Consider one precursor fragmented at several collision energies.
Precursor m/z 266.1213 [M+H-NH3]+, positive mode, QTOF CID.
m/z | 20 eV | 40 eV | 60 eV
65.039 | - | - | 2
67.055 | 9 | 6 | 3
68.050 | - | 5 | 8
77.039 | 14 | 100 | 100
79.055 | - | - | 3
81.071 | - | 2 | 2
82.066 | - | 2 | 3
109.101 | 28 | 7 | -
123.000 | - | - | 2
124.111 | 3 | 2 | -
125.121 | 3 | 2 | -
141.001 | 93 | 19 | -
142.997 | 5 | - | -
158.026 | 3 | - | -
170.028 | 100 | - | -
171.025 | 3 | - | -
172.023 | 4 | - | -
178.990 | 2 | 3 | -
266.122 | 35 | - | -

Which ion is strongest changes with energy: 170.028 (C7H8NO2S+) at the low end, 77.039 (C6H5+) at the high end.
Major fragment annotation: 170.028 C7H8NO2S+, 141.001 C6H5O2S+, 109.101 C8H13+, 77.039 C6H5+
Formula: C14H22N2O2S
Suggested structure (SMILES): NC1(CNS(=O)(=O)c2ccccc2)CCCCCC1
